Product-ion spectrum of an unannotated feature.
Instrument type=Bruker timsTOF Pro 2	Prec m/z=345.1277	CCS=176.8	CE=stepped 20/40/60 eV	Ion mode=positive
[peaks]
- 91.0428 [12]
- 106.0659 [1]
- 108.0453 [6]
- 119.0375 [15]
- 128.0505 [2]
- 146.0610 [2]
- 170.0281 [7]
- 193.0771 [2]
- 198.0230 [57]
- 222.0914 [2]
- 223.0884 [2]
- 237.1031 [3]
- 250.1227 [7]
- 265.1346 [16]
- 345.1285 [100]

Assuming [M+H]+, subtracting the adduct gives 345.1277 - 1.0073 = 344.1204 Da for the neutral.
Of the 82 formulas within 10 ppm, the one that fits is C18H20N2O3S (+2.8 ppm, RDBE 10).
Assigned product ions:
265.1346 C17H17N2O+, loss of CH4O2S
250.1227 C17H16NO+, loss of CH5NO2S
198.0230 C8H8NO3S+, loss of C10H13N
170.0281 C7H8NO2S+, loss of C11H13NO
119.0375 C7H5NO+, loss of C11H16NO2S
91.0428 C6H5N+, loss of C12H16NO3S
Parts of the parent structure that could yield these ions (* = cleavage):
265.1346 *Nc1cccc(C(=O)N2CCC(C)c3ccccc32)c1
250.1227 *c1cccc(C(=O)N2CCC(C)c3ccccc32)c1
198.0230 *C(=O)c1cccc(NS(C)(=O)=O)c1
170.0281 *c1cccc(NS(C)(=O)=O)c1
With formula C18H20N2O3S, the structure that explains the spectrum is CC1CCN(C(=O)c2cccc(NS(C)(=O)=O)c2)c2ccccc21.
